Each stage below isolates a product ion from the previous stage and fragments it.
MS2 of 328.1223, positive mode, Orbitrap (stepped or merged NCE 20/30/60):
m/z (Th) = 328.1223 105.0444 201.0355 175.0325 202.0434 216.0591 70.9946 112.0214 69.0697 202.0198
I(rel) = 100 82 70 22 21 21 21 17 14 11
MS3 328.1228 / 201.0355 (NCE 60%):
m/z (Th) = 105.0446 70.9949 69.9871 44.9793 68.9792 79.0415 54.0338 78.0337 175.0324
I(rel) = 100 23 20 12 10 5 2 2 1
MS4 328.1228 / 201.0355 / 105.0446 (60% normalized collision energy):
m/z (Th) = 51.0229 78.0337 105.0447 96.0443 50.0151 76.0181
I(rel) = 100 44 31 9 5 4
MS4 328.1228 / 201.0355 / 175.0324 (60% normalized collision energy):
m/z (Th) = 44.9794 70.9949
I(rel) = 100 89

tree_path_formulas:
C16H18N5OS+, minus C6H11N2O gives C10H7N3S+, minus C4H2NS gives C6H5N2+
C16H18N5OS+, minus C6H11N2O gives C10H7N3S+, minus CN gives C9H7N2S+
{"adduct": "[M+H]+", "formula": "C16H17N5OS", "smiles": "CCC1(Cn2cc(-c3csc(-c4ccccn4)n3)nn2)COC1"}
